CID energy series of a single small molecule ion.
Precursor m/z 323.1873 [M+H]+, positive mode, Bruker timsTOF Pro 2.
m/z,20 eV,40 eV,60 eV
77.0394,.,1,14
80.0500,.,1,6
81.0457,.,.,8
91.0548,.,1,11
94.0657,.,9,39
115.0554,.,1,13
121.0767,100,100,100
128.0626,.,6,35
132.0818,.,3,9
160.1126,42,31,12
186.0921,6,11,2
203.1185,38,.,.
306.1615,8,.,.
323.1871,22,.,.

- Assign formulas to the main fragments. 203.1185 C12H15N2O+, 186.0921 C12H12NO+, 160.1126 C11H14N+, 128.0626 C10H8+, 121.0767 C7H9N2+, 115.0554 C9H7+, 94.0657 C6H8N+, 77.0394 C6H5+
- Based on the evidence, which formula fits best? C19H22N4O
- Deduced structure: O=C(NC1CCCc2cn[nH]c21)N1CCC=C(c2ccccc2)C1
